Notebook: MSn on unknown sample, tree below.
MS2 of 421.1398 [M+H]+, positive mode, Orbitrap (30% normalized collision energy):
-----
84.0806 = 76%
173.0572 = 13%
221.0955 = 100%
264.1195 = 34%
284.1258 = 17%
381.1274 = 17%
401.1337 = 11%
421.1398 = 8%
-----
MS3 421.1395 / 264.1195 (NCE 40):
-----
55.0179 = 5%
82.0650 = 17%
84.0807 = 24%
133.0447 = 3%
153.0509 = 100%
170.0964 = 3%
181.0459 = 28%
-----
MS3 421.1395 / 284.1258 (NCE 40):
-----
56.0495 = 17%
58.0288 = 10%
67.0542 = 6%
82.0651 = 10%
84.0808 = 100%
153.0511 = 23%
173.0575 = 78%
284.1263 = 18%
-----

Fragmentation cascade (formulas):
C18H24F3N2O4S+, minus C3H8FNO3S gives C15H16F2NO+
C18H24F3N2O4S+, minus C3H7NO3S gives C15H17F3NO+
Give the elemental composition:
C18H23F3N2O4S
Annotation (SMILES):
c1cc(CCC(=O)N2CCC(S(=O)(=O)CC(=O)NC)CC2)ccc1C(F)(F)F
